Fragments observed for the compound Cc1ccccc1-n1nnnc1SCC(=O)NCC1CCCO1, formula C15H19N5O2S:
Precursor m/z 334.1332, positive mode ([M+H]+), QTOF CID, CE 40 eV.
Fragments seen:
67.055 33
83.050 19
85.065 100
102.001 15
102.038 42
133.077 42
163.033 16
177.049 45
